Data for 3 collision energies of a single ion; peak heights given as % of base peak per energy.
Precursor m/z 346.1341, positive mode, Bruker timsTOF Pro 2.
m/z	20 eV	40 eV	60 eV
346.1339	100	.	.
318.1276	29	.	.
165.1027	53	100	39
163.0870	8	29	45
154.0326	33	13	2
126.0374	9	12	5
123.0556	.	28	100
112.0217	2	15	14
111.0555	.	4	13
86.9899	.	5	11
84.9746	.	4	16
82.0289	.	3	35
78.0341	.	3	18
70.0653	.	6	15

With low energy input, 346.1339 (C16H20N5O2S+) is the prominent product ion; with high energy input, 123.0556 (C6H7N2O+) is.
What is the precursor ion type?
[M+H]+
Major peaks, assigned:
165.1027 C9H13N2O+; 163.0870 C9H11N2O+; 123.0556 C6H7N2O+; 82.0289 C4H4NO+; 78.0341 C5H4N+; 70.0653 C4H8N+
Formula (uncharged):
C16H19N5O2S
Can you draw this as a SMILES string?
O=C(c1csnn1)N1CCC(Oc2cccnc2N2CCCC2)C1
Library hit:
2-(pyrrolidin-1-yl)-3-{[1-(1,2,3-thiadiazole-4-carbonyl)pyrrolidin-3-yl]oxy}pyridine
